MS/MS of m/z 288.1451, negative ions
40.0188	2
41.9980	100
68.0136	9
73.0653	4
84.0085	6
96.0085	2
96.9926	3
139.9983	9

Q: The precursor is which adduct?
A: [M-H]-
Q: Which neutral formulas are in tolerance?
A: C13H23NO6 (-0.6 ppm), C9H19F4N5O (-0.7 ppm), C14H27NOS2 (-3.6 ppm), C14H24FNO2S (+4.1 ppm); 7 CHNOPSFCl formulas within 5 ppm
Q: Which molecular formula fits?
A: C13H23NO6
Q: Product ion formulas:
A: 139.9983 C5H2NO4-; 84.0085 C3H2NO2-; 73.0653 C4H9O-; 68.0136 C3H2NO-; 41.9980 CNO-
Q: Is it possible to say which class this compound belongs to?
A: Organic acids and derivatives / Carboxylic acids and derivatives
Q: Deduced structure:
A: CC(C)(C)OC(=O)C(CC(=O)O)NC(=O)OC(C)(C)C
Q: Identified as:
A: Boc-d-asp-otbu
Q: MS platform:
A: Orbitrap ID-X
Q: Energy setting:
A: NCE 60%
